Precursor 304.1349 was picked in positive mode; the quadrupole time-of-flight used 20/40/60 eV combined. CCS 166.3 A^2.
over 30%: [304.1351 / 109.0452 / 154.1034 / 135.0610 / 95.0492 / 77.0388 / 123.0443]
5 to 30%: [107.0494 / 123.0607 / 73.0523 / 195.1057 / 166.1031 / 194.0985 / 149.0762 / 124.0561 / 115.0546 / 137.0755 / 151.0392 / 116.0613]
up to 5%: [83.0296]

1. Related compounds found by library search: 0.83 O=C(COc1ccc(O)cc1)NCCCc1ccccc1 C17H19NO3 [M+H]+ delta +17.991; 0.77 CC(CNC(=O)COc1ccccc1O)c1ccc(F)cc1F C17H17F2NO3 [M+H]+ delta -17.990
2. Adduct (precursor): [M+H]+
3. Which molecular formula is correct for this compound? C17H18FNO3
4. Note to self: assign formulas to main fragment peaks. 154.1034 C9H13FN+; 135.0610 C9H8F+; 109.0452 C7H6F+
5. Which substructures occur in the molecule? amide; phenol; benzene ring; aryl fluoride
6. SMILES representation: O=C(COc1ccccc1O)NCCCc1cccc(F)c1
